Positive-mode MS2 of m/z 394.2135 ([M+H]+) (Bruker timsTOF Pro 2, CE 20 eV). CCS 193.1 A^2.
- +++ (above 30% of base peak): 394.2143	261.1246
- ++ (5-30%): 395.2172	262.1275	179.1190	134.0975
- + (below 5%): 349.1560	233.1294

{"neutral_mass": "393.2052", "formula": "C23H27N3O3", "smiles": "O=C(Nc1ccc(CC(=O)N(C)C)cc1)C1CC(=O)N(c2ccccc2CC)C1"}
